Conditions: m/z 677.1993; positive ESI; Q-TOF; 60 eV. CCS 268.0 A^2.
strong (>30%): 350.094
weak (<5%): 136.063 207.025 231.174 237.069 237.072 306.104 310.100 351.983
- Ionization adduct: [2M+Na]+
- What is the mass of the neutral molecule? 327.1041
- Determine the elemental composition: C17H17N3O2S
- Elemental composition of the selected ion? C34H34N6NaO4S2+
- Which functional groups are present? amide, benzene ring, thiazole, pyrimidine
- Assigned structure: Cc1cc(C)cc(NC(=O)c2cnc3sc(C)c(C)n3c2=O)c1
